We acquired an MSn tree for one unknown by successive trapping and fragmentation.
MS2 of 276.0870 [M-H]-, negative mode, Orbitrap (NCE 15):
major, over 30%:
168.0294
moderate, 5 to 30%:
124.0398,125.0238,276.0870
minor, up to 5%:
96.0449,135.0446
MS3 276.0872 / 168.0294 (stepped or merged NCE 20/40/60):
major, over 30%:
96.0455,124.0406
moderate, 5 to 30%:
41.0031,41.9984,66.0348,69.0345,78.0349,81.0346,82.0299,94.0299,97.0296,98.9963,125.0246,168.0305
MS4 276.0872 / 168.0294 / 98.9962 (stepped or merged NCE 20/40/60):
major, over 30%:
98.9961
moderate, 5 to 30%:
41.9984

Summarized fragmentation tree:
C14H14NO5-, minus C7H8O gives C7H6NO4-, minus C4H5O gives C3HNO3-
1. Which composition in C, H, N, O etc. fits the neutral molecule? C14H15NO5
2. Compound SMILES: O=C1CCC(C(=O)O)N(C(=O)OCc2ccccc2)C1
3. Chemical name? 1-((Benzyloxy)carbonyl)-5-oxopiperidine-2-carboxylic acid
